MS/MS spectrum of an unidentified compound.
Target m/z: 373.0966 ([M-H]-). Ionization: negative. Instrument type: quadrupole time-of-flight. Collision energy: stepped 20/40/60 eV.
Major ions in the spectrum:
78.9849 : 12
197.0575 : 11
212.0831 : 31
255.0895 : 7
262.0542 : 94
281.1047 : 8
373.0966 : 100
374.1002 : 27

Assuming [M-H]-, subtracting the adduct gives 373.0966 + 1.0073 = 374.1039 Da for the neutral.
formula_candidates=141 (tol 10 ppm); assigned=C17H18N4O4S; error=-2.7 ppm; rdbe=11
Fragment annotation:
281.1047 C15H13N4O2-, loss of C2H4O2S
255.0895 C13H11N4O2-, loss of C4H6O2S
212.0831 C12H10N3O-, loss of C5H7NO3S
78.9849 CH3O2S-, loss of C16H14N4O2
Fragment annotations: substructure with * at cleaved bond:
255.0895 *NC(=O)c1cc(-c2ccco2)nc2c1c(C)nn2C
212.0831 *c1cc(-c2ccco2)nc2c1c(C)nn2C
Record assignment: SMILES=c1coc(-c2cc(C(=O)NC3CCS(=O)(=O)C3)c3c(C)nn(C)c3n2)c1; formula=C17H18N4O4S
